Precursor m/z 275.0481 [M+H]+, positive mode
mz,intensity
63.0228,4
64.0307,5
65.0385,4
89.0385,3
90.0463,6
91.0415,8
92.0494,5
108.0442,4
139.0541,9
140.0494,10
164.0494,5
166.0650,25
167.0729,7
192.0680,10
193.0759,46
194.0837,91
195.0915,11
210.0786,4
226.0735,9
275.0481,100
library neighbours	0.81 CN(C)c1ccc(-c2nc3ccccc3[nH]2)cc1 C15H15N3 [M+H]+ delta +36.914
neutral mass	274.0412
candidate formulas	C13H10N2O3S (-1.4 ppm), C9H14F3O2PS (+1.5 ppm), C13H13ClF2S (+5.0 ppm); 26 CHNOPSFCl formulas within 5 ppm
formula	C13H10N2O3S
neutral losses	O3S (sulfur trioxide) to 195.0915
rdbe	10
groups	sulfonic acid; benzene ring; imidazole
name	Ensulizole
smiles	O=S(=O)(O)c1ccc2nc(-c3ccccc3)[nH]c2c1
instrument	Orbitrap ID-X, MSn scans merged into one pseudo-MS2
collision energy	merged NCE 20/40/60
